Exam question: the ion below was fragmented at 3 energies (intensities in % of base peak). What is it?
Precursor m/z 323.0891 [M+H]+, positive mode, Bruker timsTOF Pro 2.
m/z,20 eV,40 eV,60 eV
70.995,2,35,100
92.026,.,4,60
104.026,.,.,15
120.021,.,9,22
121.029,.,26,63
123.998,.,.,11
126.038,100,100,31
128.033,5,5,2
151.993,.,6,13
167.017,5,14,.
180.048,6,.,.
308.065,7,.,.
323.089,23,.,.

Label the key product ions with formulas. 167.017 C8H7O2S+; 151.993 C7H4O2S+; 126.038 C6H8NS+; 123.998 C6H4OS+; 104.026 C7H4O+. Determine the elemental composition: C15H18N2O2S2. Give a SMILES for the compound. c1cc(C(=O)N(C)Cc2csc(CC)n2)ccc1S(C)=O.
